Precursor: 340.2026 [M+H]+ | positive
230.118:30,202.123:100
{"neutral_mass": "339.1947", "formula": "C20H25N3O2", "fragments": "230.118 C14H16NO2+, 202.123 C13H16NO+", "smiles": "CCC(C)C(C(=O)NCCn1cccc1)N1Cc2ccccc2C1=O", "instrument": "Orbitrap ID-X", "collision_energy": "NCE 20"}
